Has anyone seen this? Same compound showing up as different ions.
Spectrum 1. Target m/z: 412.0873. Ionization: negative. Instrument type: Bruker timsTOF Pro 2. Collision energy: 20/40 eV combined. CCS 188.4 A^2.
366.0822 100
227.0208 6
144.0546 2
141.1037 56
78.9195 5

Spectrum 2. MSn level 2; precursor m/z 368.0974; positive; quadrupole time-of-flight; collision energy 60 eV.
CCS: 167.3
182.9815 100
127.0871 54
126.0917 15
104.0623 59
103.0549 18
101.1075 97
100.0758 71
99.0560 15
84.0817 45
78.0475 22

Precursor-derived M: 367.0891 from 412.0873 as [M+HCOO]-, 367.0901 from 368.0974 as [M+H]+.
Identify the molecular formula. C16H22BrN3O2
Top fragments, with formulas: from the [M+HCOO]- precursor, 366.0822 C16H21BrN3O2-; 227.0208 C9H12BrN2-; 141.1037 C7H13N2O-; 78.9195 Br-
Write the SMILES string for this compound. CC(=O)N1CCCN(C(=O)NCc2cc(C)ccc2Br)CC1
